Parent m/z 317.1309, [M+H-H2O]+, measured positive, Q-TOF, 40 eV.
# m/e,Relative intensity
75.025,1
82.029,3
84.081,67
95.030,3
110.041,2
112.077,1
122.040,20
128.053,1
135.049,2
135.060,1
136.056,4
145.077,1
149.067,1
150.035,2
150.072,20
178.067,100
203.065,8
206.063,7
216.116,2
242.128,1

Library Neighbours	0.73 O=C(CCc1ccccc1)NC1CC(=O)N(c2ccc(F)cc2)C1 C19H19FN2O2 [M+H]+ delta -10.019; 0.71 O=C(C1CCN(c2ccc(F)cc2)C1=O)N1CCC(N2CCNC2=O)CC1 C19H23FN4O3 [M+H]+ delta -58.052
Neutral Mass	334.1329
Formula	C17H19FN2O4
Fragments	206.063 C11H9FNO2+, 178.067 C10H9FNO+, 150.072 C9H9FN+, 136.056 C8H7FN+, 122.040 C7H5FN+, 95.030 C6H4F+, 84.081 C5H10N+
Rdbe	9
Name	2-{N-cyclopropyl-1-[1-(4-fluorophenyl)-2-oxopyrrolidin-3-yl]formamido}propanoic acid
Smiles	CC(C(=O)O)N(C(=O)C1CCN(c2ccc(F)cc2)C1=O)C1CC1
